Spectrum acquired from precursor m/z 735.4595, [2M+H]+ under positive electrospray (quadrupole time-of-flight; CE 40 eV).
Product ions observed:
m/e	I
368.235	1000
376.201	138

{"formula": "C22H29N3O2", "fragments": "368.235 C22H30N3O2+"}
